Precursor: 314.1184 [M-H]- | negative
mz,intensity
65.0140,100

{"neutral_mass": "315.1253", "candidate_formulas": "C11H15F2N7O2 (+0.5 ppm), C13H21N3O4S (+1.3 ppm), C14H17N7S (-3.0 ppm), C8H22ClN7O2S (+4.0 ppm), C10H19F2N3O6 (+4.7 ppm); 24 CHNOPSFCl formulas within 5 ppm", "formula": "C13H21N3O4S", "fragments": "65.0140 C3HN2-", "rdbe": "5", "groups": "ester, methoxy, sulfonamide, pyrazole", "smiles": "CCN(C1CCCCC1)S(=O)(=O)c1cc(C(=O)OC)n[nH]1", "instrument": "Orbitrap ID-X", "collision_energy": "60% (normalized)"}
